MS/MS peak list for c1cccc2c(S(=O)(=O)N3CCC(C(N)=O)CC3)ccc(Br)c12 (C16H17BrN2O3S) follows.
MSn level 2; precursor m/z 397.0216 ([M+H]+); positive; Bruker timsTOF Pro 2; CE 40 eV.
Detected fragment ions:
large (above 30% of base peak): 204.966 220.961 268.927
medium (5-30%): 82.065 232.972 238.936 297.955
small (below 5%): 126.047 236.939 352.003
Collision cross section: 175.3
